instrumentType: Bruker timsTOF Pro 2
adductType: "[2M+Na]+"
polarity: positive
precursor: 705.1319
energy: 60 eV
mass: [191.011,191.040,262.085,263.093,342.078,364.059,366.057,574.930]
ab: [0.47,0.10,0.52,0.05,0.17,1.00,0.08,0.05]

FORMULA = C13H15F4NO3S
